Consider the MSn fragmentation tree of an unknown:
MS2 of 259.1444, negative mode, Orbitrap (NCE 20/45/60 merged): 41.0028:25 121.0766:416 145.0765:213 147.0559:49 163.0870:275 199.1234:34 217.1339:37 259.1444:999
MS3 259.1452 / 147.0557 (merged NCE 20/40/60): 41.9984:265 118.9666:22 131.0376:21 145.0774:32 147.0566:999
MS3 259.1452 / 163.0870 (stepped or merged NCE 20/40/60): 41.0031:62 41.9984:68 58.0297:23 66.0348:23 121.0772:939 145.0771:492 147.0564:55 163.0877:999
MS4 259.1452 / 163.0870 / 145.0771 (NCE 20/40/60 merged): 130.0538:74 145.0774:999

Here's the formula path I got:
C15H19N2O2-, minus C7H12O gives C8H7N2O-
C15H19N2O2-, minus C6H8O gives C9H11N2O-, minus H2O gives C9H9N2-
- So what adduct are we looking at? [M-H]-
- Suggest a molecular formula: C15H20N2O2
- 2D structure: CC(=O)Nc1cccc(NC(=O)C2CC2(C)C)c1C
